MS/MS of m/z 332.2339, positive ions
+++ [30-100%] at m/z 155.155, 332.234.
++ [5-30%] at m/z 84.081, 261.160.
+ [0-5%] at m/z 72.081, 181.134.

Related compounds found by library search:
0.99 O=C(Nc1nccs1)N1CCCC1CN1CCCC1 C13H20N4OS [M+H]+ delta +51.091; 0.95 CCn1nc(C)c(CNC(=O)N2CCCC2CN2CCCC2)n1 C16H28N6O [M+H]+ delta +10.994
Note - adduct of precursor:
[M+H]+
Which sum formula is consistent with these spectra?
C19H29N3O2
Structure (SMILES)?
COc1ccccc1CCNC(=O)N1CCCC1CN1CCCC1
Which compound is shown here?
N-[2-(2-methoxyphenyl)ethyl]-2-[(pyrrolidin-1-yl)methyl]pyrrolidine-1-carboxamide
Instrument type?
Bruker timsTOF Pro 2
Which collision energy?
20 eV
CCS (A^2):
178.3
